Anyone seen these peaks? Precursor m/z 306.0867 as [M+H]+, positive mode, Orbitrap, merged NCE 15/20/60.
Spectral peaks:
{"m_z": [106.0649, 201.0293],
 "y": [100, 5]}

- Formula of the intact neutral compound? C15H13F2N3S
- Annotated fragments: 201.0293 C8H7F2N2S+; 106.0649 C7H8N+
- What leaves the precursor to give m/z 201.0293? C7H7N
- Annotated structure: CN(CCc1ccncc1)c1nc2c(F)cc(F)cc2s1
